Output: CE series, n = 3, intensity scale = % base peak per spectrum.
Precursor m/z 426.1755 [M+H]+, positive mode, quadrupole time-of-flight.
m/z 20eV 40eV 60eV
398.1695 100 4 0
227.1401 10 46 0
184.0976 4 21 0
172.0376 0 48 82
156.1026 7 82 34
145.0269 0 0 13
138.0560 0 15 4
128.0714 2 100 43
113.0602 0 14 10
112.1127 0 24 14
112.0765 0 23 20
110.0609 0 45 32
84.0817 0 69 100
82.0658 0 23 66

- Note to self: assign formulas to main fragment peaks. 184.0976 C9H14NO3+, 156.1026 C8H14NO2+, 145.0269 C7H4F3+, 128.0714 C6H10NO2+, 113.0602 C6H9O2+, 112.1127 C7H14N+, 112.0765 C6H10NO+, 84.0817 C5H10N+
- Neutral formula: C19H22F3N5O3
- Annotation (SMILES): CCOC(=O)C1CCN(C(=O)C(C)n2nnc(-c3cccc(C(F)(F)F)c3)n2)CC1
- Putative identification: ethyl 1-(2-{5-[3-(trifluoromethyl)phenyl]-2H-1,2,3,4-tetrazol-2-yl}propanoyl)piperidine-4-carboxylate
